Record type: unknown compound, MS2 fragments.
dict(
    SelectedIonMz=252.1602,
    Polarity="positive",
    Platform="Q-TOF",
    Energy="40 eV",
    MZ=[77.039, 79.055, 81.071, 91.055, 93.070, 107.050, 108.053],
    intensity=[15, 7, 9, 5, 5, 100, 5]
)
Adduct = [M+H]+
Formula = C14H21NO3
Smiles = OCCC1(NCc2ccc(O)cc2)CCOCC1
